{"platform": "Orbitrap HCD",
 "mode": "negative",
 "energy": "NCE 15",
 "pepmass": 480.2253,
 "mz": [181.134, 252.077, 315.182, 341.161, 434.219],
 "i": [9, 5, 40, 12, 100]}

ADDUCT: [M+HCOO]-
CANDIDATE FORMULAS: C23H37Cl2F2N (0.0 ppm), C24H29N5O3 (+0.1 ppm), C23H34ClN3O3 (-4.1 ppm); 45 CHNOPSFCl formulas within 5 ppm
FORMULA: C24H29N5O3
NEUTRAL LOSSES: CH2O2 (formic acid from the adduct) to 434.219
SMILES: O=C(Nc1ccccc1)Nc1ccc(NC(=O)N2CCCC(C(=O)NCC3CC3)C2)cc1
NAME: N3-(CYCLOPROPYLMETHYL)-N1-{4-[(PHENYLCARBAMOYL)AMINO]PHENYL}PIPERIDINE-1,3-DICARBOXAMIDE
